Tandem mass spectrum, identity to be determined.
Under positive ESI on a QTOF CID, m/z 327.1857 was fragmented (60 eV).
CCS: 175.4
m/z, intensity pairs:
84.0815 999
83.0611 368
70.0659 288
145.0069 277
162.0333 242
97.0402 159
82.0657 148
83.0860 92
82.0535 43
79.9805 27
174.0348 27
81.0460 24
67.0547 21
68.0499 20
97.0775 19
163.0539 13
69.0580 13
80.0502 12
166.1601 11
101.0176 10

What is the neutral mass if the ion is [M+H]+? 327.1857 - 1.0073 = 326.1784 Da.
Within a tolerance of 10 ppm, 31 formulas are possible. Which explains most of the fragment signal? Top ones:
C15H23F5N2 +0.9 ppm, 92%
C13H20F2N8 +1.6 ppm, 88%
C15H26N4O2S +2.4 ppm, 99%
C20H23FN2O -3.1 ppm, 90%
C17H27ClN2O2 +7.1 ppm, 89%
Fragment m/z 79.9805 (H2NO2S+) is derivable from C15H26N4O2S only; C15H23F5N2 lacks the atoms for it.
The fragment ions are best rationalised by C15H26N4O2S (delta +2.4 ppm, RDBE 5).
Annotated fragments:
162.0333 C4H8N3O2S+, loss of C11H19N
145.0069 C4H5N2O2S+, loss of C11H22N2
84.0815 C5H10N+, loss of C10H17N3O2S
83.0860 C6H11+, loss of C9H16N4O2S
83.0611 C4H7N2+, loss of C11H20N2O2S
82.0657 C5H8N+, loss of C10H19N3O2S
70.0659 C4H8N+, loss of C11H19N3O2S; pyrrolinium (proline/pyrrolidine immonium)
Possible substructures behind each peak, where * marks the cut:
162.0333 *NS(=O)(=O)c1ccnn1C
145.0069 *S(=O)(=O)c1ccnn1C
84.0815 *CC1CCCN1*
83.0860 *C1CCCCC1
Spectrum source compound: Cn1nccc1S(=O)(=O)NCC1CCCN1C1CCCCC1, C15H26N4O2S.
